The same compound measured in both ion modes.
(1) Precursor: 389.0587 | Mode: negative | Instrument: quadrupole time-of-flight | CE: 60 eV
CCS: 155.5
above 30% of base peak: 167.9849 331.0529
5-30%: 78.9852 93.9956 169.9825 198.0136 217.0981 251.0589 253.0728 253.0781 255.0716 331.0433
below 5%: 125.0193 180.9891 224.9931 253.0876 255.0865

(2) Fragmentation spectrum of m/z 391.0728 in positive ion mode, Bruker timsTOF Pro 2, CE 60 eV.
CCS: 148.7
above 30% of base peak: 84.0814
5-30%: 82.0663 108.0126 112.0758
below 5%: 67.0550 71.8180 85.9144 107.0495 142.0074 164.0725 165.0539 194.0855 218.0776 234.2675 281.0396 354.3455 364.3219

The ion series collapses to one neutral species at 390.0660 from 389.0587 as [M-H]-; 390.0655 from 391.0728 as [M+H]+.
{"formula": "C15H19ClN2O6S", "fragments": "from the [M+H]+ precursor, 164.0725 C6H14NO2S+; 112.0758 C6H10NO+; 108.0126 C2H6NO2S+; 84.0814 C5H10N+; 82.0663 C5H8N+", "smiles": "CS(=O)(=O)N1CCC(C(=O)Nc2ccc(OCC(=O)O)c(Cl)c2)CC1"}
